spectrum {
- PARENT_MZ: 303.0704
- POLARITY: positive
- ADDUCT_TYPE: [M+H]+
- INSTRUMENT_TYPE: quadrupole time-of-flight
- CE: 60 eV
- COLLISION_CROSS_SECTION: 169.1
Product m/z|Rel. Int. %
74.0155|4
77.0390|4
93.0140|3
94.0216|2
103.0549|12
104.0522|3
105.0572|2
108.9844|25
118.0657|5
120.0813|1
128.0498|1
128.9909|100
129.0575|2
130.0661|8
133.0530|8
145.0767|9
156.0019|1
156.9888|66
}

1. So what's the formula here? C16H12ClFN2O
2. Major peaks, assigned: 128.9909 C6H3ClF+, 108.9844 C6H2Cl+, 77.0390 C6H5+, 74.0155 C6H2+
3. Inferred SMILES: Cc1cc2cc(NC(=O)c3cc(Cl)ccc3F)ccc2[nH]1
